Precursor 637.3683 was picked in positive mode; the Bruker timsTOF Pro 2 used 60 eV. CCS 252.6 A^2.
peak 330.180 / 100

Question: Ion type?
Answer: [2M+Na]+
Question: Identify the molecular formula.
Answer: C16H25N3O3
Question: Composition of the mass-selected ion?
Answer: C32H50N6NaO6+
Question: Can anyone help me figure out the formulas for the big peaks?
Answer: 330.180 C16H25N3NaO3+
